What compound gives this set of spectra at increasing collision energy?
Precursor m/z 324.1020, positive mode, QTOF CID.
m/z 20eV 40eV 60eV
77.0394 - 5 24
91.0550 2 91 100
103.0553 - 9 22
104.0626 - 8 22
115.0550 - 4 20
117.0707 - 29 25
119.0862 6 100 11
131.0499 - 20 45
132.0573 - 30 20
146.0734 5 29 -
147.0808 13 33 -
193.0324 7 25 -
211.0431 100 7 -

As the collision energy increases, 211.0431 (C10H11O3S+) gives way to 91.0550 (C7H7+) as the dominant ion.
{"adduct": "[M+H]+", "formula": "C14H17N3O4S", "name": "N-(5-ethyl-1,2,4-oxadiazol-3-yl)-2,2-dimethyl-2,3-dihydro-1-benzofuran-7-sulfonamide", "smiles": "C(C)c1nc(NS(=O)(=O)c2cccc3c2OC(C)(C)C3)no1"}
